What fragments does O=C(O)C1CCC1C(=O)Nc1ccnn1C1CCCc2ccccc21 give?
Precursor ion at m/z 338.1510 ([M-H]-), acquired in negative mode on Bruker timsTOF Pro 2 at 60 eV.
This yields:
MAJOR: 82.0420 [C3H4N3-] 108.0209 [C4H2N3O-] 136.0511 [C6H6N3O-]
MODERATE: 81.0342 [C5H5O-] 134.0354 [C6H4N3O-] 160.0511 [C8H6N3O-] 164.0828 [C8H10N3O-]
MINOR: 94.0409 [C4H4N3-] 162.0671 [C8H8N3O-] 190.0623 [C9H8N3O2-]
